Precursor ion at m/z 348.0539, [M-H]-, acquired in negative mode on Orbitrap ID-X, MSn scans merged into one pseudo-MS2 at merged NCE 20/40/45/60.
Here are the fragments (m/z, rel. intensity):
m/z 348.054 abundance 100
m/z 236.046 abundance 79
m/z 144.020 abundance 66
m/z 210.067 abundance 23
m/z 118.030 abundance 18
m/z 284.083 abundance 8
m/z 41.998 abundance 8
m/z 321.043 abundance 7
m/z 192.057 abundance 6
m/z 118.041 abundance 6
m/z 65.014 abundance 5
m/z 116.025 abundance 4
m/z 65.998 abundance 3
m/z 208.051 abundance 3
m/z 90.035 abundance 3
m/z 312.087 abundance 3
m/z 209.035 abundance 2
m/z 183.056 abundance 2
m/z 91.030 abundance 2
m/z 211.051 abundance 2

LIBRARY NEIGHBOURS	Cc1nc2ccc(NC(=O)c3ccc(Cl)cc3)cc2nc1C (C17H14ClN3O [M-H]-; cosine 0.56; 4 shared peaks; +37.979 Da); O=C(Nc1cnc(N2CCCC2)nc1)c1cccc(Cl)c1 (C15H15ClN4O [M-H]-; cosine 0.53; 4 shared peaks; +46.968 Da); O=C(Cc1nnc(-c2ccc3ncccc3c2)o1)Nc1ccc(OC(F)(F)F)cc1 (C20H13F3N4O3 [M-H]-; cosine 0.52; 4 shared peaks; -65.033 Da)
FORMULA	C19H12ClN3O2
DIAGNOSTIC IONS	41.998 = cyanate
SMILES	O=C(Nc1cncc(-c2nc3ccccc3o2)c1)c1cccc(Cl)c1
